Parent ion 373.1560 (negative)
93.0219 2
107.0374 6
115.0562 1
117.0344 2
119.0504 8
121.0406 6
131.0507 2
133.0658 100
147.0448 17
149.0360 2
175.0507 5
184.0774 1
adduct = [M-H]-
neutral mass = 374.1630
candidate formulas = C23H22N2O3 (+0.6 ppm), C15H26N4O5S (+2.4 ppm), C17H33Cl2FOS (+5.2 ppm); 90 CHNOPSFCl formulas within 10 ppm
formula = C23H22N2O3
smiles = O=C(NCc1ccnc(OCc2ccccc2)c1)C1COc2ccccc2C1
instrument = Bruker timsTOF Pro 2
collision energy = 40 eV
ccs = 204.3
